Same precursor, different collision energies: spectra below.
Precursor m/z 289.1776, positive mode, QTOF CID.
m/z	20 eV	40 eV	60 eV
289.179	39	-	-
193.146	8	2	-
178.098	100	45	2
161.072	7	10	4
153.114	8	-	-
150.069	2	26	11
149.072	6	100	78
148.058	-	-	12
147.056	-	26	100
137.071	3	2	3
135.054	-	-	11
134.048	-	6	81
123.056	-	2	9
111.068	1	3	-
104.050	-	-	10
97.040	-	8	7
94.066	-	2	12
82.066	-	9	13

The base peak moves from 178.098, C9H12N3O+, at the lowest energy to 147.056, C8H7N2O+, at the highest.
Selected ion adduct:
[M+H]+
Annotated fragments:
178.098 C9H12N3O+; 149.072 C8H9N2O+; 147.056 C8H7N2O+; 82.066 C5H8N+
Neutral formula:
C14H20N6O
Resolved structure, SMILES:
CC(C)n1ncnc1CN1CCCC1c1ccc(O)nn1
